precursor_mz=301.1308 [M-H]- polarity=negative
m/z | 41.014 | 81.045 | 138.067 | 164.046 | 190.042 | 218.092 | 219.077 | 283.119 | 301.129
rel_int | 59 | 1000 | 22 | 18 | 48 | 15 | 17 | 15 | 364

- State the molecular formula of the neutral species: C15H18N4O3
- Which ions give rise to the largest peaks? 81.045 C4H5N2-
- Anyone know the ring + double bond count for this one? 9
- Substructures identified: amide, methoxy, benzene ring, pyrimidine
- What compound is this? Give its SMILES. COc1ccccc1CNC(=O)Cn1c(N)nc(C)cc1=O
- Best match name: 2-(2-AMINO-4-METHYL-6-OXO-1,6-DIHYDROPYRIMIDIN-1-YL)-N-[(2-METHOXYPHENYL)METHYL]ACETAMIDE
- Instrument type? Orbitrap ID-X
- Energy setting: NCE 20/30/60 merged
